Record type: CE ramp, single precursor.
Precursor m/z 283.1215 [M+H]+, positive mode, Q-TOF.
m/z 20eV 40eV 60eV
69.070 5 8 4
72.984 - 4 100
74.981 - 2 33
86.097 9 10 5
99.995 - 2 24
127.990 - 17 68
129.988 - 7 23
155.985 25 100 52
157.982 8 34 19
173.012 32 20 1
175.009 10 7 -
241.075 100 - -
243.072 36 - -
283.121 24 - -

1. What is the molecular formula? C14H19ClN2O2
2. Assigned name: 5-chloro-N-(1-cyclopropylethyl)-6-(propan-2-yloxy)pyridine-3-carboxamide
3. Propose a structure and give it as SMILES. CC(C)Oc1ncc(C(=O)NC(C)C2CC2)cc1Cl
